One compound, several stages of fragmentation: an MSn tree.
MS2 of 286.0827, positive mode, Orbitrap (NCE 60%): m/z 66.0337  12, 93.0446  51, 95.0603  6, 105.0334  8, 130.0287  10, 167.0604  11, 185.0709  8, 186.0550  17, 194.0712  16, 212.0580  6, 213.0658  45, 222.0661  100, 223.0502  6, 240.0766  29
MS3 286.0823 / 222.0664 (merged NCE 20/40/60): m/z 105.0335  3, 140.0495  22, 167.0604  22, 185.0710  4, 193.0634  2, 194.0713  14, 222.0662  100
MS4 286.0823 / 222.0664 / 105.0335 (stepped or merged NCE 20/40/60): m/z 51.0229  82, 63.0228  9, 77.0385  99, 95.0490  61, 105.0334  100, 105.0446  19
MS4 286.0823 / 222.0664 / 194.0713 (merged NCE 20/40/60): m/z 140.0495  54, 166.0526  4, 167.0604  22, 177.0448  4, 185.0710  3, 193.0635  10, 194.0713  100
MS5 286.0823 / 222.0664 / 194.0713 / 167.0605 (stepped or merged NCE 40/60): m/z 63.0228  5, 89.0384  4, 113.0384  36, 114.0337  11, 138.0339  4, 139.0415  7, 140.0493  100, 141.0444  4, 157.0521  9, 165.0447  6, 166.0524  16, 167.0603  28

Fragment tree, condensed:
C14H12N3O4+, minus CH4O3 gives C13H8N3O+, minus C6H3N3 gives C7H5O+
C14H12N3O4+, minus CH4O3 gives C13H8N3O+, minus CO gives C12H8N3+, minus CHN gives C11H7N2+
Adduct: [M+H]+
Formula: C14H11N3O4
Smiles: c1cccc2c1C(=O)N(C(Cc1cnc[nH]1)C(=O)O)C2=O
Name: phathalic-anhydride L-histidine
